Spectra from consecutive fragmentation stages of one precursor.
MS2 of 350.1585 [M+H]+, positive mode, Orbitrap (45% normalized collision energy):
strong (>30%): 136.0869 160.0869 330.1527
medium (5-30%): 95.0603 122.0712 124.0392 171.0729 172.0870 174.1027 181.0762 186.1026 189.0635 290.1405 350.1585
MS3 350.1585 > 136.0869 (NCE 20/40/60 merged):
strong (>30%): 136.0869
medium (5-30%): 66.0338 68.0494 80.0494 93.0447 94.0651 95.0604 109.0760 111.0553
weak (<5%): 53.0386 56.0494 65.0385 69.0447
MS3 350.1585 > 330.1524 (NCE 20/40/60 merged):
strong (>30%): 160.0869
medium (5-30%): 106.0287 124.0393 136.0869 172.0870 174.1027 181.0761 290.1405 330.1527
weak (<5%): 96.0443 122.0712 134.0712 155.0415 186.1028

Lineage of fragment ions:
C17H19F3N5+ -(C10H9F3N2)-> C7H10N3+
C17H19F3N5+ -(FH)-> C17H18F2N5+
formula: C17H18F3N5
smiles: Cc1ccnc(N2CC3CN(c4ccc(C(F)(F)F)nc4)CC3C2)n1
